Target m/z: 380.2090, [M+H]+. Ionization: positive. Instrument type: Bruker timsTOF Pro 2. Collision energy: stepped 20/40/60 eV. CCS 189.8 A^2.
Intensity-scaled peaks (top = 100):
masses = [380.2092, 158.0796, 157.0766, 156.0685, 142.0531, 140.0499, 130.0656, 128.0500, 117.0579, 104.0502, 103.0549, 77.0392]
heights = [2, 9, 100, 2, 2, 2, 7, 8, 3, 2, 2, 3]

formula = C21H25N5O2
smiles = CC(C(=O)Nc1ccnn1Cc1cnn(-c2ccccc2)c1)C1CCOCC1
